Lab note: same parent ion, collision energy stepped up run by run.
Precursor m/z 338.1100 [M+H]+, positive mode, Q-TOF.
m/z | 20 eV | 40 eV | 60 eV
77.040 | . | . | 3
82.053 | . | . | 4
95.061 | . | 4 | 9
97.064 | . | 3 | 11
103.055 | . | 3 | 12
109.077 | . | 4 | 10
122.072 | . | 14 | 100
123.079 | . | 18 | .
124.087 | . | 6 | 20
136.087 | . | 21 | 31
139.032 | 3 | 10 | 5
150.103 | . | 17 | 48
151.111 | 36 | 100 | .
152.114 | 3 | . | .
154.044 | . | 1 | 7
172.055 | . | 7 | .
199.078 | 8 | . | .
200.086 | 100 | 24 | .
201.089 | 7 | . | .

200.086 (C8H14N3OS+) dominates at low energy and 122.072 (C6H8N3+) at high energy.
formula	C16H20ClN3OS
smiles	c1(Cl)ccc(C(C)S(=O)Cc2nnc(C3CCC3)n2C)cc1
